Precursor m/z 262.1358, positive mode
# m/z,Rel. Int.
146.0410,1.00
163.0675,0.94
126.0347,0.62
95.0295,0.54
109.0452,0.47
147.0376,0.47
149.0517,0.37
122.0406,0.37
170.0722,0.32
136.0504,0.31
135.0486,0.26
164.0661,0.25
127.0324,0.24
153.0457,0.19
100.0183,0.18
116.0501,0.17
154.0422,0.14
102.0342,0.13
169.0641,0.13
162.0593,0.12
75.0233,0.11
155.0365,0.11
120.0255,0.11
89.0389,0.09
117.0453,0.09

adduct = [M+H]+
formula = C14H16FN3O
fragments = 149.0517 C8H6FN2+, 147.0376 C8H4FN2+, 109.0452 C7H6F+
diagnostic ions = 109.0452 = fluorobenzyl
name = 4-(2,2-dimethylmorpholin-4-yl)-5-fluoroquinazoline
smiles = C1(C)(C)CN(c2ncnc3cccc(F)c23)CCO1
instrument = Bruker timsTOF Pro 2
collision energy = 60 eV
ccs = 153.9
